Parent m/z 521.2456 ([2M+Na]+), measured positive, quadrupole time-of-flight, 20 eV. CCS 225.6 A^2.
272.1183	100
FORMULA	C13H16FN3O
RDBE	7
